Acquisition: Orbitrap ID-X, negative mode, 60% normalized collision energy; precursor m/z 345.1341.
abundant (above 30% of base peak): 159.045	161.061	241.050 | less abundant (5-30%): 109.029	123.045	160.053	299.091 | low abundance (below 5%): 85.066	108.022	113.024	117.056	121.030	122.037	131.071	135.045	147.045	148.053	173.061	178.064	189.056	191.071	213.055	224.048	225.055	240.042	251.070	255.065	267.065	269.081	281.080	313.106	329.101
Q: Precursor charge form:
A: [M-H]-
Q: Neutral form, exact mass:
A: 346.1416
Q: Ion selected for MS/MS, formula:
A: C19H21O6-
Q: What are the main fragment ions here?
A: 269.081 C16H13O4-; 178.064 C10H10O3-; 161.061 C10H9O2-; 160.053 C10H8O2-; 159.045 C10H7O2-; 123.045 C7H7O2-; 109.029 C6H5O2-
Q: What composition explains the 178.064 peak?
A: C10H10O3-
Q: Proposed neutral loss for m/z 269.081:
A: C3H8O2
Q: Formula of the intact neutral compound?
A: C19H22O6
Q: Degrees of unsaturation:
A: 9
Q: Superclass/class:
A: Lignans, neolignans and related compounds > Furanoid lignans > Tetrahydrofuran lignans
Q: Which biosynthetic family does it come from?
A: Shikimates and Phenylpropanoids; Lignans
Q: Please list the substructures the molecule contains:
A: phenol; alcohol; methoxy; benzene ring
Q: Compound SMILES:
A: c1c(CC2COC(c3ccc(O)c(O)c3)C2CO)ccc(O)c1OC
Q: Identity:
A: Taxiresinol
